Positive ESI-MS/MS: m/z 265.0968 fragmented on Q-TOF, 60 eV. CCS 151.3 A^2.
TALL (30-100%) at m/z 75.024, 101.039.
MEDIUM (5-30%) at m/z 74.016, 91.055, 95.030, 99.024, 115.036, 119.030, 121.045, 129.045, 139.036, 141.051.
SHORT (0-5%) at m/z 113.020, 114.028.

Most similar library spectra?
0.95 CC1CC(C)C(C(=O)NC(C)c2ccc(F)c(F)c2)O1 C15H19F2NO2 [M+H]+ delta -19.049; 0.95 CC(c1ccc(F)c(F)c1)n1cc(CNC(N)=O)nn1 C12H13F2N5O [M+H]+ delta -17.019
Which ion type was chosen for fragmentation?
[M+H]+
Anyone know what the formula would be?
C11H12F4N2O
Precursor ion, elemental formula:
C11H13F4N2O+
Annotate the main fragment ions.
141.051 C8H7F2+; 75.024 C3H4FO+; 74.016 C3H3FO+
Proposed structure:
c1cc(F)c(F)cc1CCNC(=O)NCC(F)F
